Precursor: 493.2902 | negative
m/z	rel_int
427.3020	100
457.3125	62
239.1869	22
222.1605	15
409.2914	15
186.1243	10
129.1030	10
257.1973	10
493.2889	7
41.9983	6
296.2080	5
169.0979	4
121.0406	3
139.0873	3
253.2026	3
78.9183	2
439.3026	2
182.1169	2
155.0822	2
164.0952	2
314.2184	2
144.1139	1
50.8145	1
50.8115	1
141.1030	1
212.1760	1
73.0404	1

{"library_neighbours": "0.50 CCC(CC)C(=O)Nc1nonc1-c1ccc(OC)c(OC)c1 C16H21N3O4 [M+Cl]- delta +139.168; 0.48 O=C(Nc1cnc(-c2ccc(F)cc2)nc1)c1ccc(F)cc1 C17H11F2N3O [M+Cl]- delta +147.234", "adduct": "[M+Cl]-", "formula": "C21H42N6O5", "fragments": "457.3125 C21H41N6O5-, 427.3020 C20H39N6O4-, 239.1869 C12H23N4O-", "diagnostic_ions": "41.9983 = cyanate", "name": "LSKL, Inhibitor of Thrombospondin (TSP-1)", "smiles": "CC(C)CC(N)C(=O)NC(CO)C(=O)NC(CCCCN)C(=O)NC(CC(C)C)C(N)=O", "instrument": "Orbitrap ID-X, MSn scans merged into one pseudo-MS2", "collision_energy": "stepped or merged NCE 20/30/40/60"}
